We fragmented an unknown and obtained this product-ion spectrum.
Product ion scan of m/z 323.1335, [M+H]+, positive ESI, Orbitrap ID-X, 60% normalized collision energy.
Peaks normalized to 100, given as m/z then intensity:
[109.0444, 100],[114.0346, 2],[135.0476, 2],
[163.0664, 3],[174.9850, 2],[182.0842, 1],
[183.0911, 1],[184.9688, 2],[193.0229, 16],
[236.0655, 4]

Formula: C15H19FN4OS
Smiles: CC(C)NC(=O)CN(C)c1nnc(Cc2ccc(F)cc2)s1
